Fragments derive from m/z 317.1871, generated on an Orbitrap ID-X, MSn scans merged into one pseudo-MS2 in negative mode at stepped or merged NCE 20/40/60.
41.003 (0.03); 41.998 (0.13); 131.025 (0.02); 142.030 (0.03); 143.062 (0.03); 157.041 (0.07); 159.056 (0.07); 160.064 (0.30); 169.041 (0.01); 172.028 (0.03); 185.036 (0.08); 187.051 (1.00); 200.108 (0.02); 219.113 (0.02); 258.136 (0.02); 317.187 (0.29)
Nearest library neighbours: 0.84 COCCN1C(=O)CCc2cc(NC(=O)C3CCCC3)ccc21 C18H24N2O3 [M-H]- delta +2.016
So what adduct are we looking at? [M-H]-
Give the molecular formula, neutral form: C18H26N2O3
Fragment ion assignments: 187.051 C10H7N2O2-, 160.064 C9H8N2O-, 41.998 CNO-
Any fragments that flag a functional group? 41.998 = cyanate
Connectivity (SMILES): C(COC)N1C(=O)CCc2cc(NC(=O)CC(C)(C)C)ccc21
Name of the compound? N-[1-(2-METHOXYETHYL)-2-OXO-1,2,3,4-TETRAHYDROQUINOLIN-6-YL]-3,3-DIMETHYLBUTANAMIDE
